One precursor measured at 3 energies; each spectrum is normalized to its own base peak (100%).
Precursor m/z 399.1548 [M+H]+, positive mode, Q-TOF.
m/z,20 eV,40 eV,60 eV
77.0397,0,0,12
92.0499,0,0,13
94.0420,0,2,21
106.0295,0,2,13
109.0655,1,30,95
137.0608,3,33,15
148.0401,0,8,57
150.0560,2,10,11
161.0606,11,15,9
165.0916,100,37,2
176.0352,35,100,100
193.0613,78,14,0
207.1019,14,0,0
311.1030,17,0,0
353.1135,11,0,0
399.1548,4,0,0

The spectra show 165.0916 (C10H13O2+) as the strongest signal at low energy, with 176.0352 (C9H6NO3+) taking its place at high energy.
- Which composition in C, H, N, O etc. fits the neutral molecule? C21H22N2O6
- Canonical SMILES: CCOC(=O)CC(NC(=O)c1ccc2c(c1)OCC(=O)N2)c1cccc(OC)c1
